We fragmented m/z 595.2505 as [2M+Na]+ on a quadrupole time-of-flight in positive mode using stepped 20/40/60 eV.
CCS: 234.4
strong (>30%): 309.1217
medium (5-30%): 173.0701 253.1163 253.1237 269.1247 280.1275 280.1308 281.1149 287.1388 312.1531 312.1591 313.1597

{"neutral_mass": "286.1317", "formula": "C16H18N2O3", "smiles": "O=C(NCC1(O)CCOCC1)c1nccc2ccccc12", "name": "N-[(4-hydroxyoxan-4-yl)methyl]isoquinoline-1-carboxamide"}
